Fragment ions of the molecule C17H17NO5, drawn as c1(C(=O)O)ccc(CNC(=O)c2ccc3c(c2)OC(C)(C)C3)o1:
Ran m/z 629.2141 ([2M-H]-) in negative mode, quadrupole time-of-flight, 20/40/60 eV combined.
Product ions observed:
314.104 / 100%, 270.114 / 78%, 190.088 / 18%, 242.119 / 6%, 214.088 / 4%, 226.125 / 3%, 240.066 / 3%
CCS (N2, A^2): 250.0
